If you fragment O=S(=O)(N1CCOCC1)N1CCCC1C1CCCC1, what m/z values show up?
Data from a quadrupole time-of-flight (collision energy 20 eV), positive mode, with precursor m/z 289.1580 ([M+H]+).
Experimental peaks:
Major [30-100%]:
289.1589; 81.0706; 123.1178
Moderate [5-30%]:
179.0495; 138.1289; 84.0452; 86.0606; 167.0492
